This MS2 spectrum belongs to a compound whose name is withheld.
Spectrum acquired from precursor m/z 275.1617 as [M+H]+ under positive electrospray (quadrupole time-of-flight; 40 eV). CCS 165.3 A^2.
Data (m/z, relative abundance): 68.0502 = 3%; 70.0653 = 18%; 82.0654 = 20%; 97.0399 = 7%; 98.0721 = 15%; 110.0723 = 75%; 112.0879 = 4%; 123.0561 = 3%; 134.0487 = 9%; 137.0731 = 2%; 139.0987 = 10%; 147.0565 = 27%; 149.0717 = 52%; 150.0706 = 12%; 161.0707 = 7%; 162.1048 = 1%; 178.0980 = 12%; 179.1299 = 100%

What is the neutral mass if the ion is [M+H]+? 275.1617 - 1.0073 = 274.1544 Da.
Accurate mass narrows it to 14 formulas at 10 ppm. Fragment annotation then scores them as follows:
C13H18N6O +0.8 ppm, 96%
C10H19FN6O2 -3.4 ppm, 92%
C11H23N4O2P -5.2 ppm, 78%
Consensus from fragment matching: C13H18N6O (+0.8 ppm error, RDBE 8).
Going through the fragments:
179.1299 C9H15N4+, loss of C4H4N2O
178.0980 C9H12N3O+, loss of C4H7N3
149.0717 C8H9N2O+, loss of C5H10N4
147.0565 C8H7N2O+, loss of C5H12N4
139.0987 C6H11N4+, loss of C7H8N2O
110.0723 C5H8N3+, loss of C8H11N3O
98.0721 C4H8N3+, loss of C9H11N3O
82.0654 C5H8N+, loss of C8H11N5O
70.0653 C4H8N+, loss of C9H11N5O; pyrrolinium (proline/pyrrolidine immonium)
Here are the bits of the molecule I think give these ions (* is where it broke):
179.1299 *C1CCCN1Cc1n[nH]c(CC)n1
178.0980 *CN1CCCC1c1ccc(O)nn1
149.0717 *CCCC(*)c1ccc(O)nn1
147.0565 *CCCC(*)c1ccc(O)nn1
The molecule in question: 6-{1-[(5-ethyl-1H-1,2,4-triazol-3-yl)methyl]pyrrolidin-2-yl}pyridazin-3-ol (C13H18N6O), SMILES CCc1nc(CN2CCCC2c2ccc(O)nn2)n[nH]1.
